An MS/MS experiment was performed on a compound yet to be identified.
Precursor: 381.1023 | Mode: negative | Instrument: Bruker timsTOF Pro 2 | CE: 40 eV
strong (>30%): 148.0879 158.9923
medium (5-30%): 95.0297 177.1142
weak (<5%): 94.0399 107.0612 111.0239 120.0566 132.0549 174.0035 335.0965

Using [M+HCOO]-, the arithmetic 381.1023 - 44.9982 gives 336.1041 Da for M.
Formula: C15H17FN4O2S, -4.5 ppm, RDBE 9 (one of 82 candidates at 10 ppm).
Key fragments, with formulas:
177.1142 C9H13N4-, loss of C7H5FO4S
158.9923 C6H4FO2S-, loss of C10H14N4O2
148.0879 C8H10N3-, loss of C8H8FNO4S
120.0566 C6H6N3-, loss of C10H12FNO4S
95.0297 C6H4F-, loss of C10H14N4O4S
What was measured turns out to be O=S(=O)(c1cccc(F)c1)N1CCC(Nc2cccnn2)CC1, i.e. C15H17FN4O2S.
